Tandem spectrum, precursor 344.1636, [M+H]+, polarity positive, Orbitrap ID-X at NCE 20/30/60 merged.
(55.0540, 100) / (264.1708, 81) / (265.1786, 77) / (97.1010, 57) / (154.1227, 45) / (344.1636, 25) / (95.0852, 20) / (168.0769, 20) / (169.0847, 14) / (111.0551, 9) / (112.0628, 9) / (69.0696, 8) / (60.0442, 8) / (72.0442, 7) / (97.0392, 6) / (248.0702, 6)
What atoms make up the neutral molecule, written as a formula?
C15H25N3O4S
Structural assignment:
CN(CC1CCCCC1)C(=O)c1nnc(C(C)(C)S(C)(=O)=O)o1
